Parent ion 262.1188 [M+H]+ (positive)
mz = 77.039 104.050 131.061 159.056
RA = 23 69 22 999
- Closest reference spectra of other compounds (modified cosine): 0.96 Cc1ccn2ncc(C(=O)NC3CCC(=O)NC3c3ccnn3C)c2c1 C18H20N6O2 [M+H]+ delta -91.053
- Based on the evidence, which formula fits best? C13H15N3O3
- Which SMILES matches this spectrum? CC(CC(=O)O)NC(=O)c1nn(C)c2ccccc12
- Instrument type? Bruker timsTOF Pro 2
- Energy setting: 40 eV
- CCS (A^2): 158.0
